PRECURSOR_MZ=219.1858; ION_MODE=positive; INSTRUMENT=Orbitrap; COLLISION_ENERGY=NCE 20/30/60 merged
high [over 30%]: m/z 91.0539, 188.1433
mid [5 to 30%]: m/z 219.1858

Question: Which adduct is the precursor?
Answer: [M+H]+
Question: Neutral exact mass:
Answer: 218.1783
Question: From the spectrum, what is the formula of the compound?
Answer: C14H22N2
Question: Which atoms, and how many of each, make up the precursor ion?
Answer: C14H23N2+
Question: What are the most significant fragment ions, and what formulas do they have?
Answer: 188.1433 C13H18N+, 91.0539 C7H7+
Question: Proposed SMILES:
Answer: C(c1ccccc1)N1CCC(C)C(NC)C1
Question: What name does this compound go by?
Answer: 1-BENZYL-N,4-DIMETHYLPIPERIDIN-3-AMINE
